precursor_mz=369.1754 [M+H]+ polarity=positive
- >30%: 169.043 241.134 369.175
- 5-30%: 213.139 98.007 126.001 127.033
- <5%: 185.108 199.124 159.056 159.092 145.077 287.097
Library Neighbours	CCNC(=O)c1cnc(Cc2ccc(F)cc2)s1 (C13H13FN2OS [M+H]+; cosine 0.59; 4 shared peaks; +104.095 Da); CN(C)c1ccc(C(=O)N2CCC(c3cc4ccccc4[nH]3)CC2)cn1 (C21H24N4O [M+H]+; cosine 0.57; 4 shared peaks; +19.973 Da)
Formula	C20H24N4OS
Fragments	241.134 C15H17N2O+, 213.139 C14H17N2+, 169.043 C7H9N2OS+
Name	2-(2-cyclohexyl-1H-1,3-benzodiazol-1-yl)-N-methyl-N-[(1,3-thiazol-4-yl)methyl]acetamide
Smiles	CN(Cc1cscn1)C(=O)Cn1c(C2CCCCC2)nc2ccccc21
Instrument	Bruker timsTOF Pro 2
Collision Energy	40 eV
Ccs	188.4
